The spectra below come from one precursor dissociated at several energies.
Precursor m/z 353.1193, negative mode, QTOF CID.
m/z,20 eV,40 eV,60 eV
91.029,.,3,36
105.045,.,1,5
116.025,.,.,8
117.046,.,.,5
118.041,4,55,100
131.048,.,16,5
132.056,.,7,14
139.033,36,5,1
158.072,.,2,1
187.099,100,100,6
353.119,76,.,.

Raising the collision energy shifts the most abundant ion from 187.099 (C10H11N4-) to 118.041 (C6H4N3-).
1. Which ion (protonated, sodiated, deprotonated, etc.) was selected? [M-H]-
2. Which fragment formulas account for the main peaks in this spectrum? 187.099 C10H11N4-; 139.033 C6H7N2S-; 132.056 C7H6N3-; 118.041 C6H4N3-; 91.029 C5H3N2-
3. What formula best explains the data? C17H18N6OS
4. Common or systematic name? 4-(5-cyanopyridin-2-yl)-N-(4-cyclopropyl-1,3-thiazol-2-yl)piperazine-1-carboxamide
5. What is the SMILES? N#Cc1ccc(N2CCN(C(=O)Nc3nc(C4CC4)cs3)CC2)nc1
